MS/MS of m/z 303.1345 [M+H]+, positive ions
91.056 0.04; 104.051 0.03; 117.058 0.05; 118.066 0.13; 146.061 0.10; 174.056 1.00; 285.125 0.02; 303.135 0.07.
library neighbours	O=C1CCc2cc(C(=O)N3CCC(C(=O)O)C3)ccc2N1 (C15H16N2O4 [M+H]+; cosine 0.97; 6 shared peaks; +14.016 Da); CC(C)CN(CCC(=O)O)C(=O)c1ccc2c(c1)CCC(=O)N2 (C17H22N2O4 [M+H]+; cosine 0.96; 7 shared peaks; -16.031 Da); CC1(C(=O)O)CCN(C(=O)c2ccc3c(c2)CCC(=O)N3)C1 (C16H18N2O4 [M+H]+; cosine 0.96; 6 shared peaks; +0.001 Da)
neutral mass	302.1267
formula	C16H18N2O4
fragments	174.056 C10H8NO2+, 146.061 C9H8NO+, 118.066 C8H8N+
smiles	OC(=O)C1CCCN(C(=O)c2ccc3c(c2)CCC(=O)N3)C1
instrument	Bruker timsTOF Pro 2
collision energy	stepped 20/40/60 eV
ccs	172.5
